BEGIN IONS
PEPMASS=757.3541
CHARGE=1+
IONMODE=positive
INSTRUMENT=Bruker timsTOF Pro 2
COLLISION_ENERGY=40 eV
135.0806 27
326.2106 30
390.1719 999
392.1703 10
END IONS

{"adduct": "[2M+Na]+", "neutral_mass": "367.1817", "formula": "C19H29NO4S", "smiles": "COc1ccc(C)cc1CS(=O)(=O)CC(=O)N(C)C1CCCCC1C"}
